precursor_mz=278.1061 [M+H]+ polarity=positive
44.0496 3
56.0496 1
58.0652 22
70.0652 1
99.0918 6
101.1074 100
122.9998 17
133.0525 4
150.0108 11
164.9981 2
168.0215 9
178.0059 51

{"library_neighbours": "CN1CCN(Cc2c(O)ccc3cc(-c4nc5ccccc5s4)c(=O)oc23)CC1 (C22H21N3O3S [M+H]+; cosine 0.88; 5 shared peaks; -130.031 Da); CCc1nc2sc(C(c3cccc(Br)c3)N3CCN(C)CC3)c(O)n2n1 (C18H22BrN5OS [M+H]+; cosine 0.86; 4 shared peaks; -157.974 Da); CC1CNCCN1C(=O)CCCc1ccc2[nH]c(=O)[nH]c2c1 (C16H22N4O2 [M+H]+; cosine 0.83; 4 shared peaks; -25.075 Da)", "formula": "C14H16ClN3O", "precursor_ion": "C14H17ClN3O+", "smiles": "CN1CCN(C(=O)c2cc3cc(Cl)ccc3[nH]2)CC1", "instrument": "Orbitrap ID-X", "collision_energy": "60% (normalized)"}
